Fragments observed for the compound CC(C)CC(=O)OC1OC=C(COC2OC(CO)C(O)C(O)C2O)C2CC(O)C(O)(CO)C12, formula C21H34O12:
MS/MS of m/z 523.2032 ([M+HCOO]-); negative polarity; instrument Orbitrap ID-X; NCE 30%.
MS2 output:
44.9978|9 CHO2-,
59.0135|63 C2H3O2-,
71.0135|45 C3H3O2-,
89.0241|100 C3H5O3-,
101.0242|37 C4H5O3-,
101.0606|44 C5H9O2-,
113.0242|30 C5H5O3-,
119.0348|45 C4H7O4-,
131.0347|7 C5H7O4-,
143.0348|16 C6H7O4-,
149.0453|5 C5H9O5-,
161.0454|15 C6H9O5-,
165.0553|7 C9H9O3-,
177.0555|4 C10H9O3-,
179.0559|50 C6H11O6-,
195.0658|7 C10H11O4-
